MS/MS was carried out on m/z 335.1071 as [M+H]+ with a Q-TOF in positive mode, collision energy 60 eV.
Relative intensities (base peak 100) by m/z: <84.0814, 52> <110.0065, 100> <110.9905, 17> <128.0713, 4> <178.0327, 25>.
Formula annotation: C16H18N2O4S
Which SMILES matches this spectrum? n1c(-c2cccs2)oc(C)c1CC(=O)N1CCCCC1C(=O)O
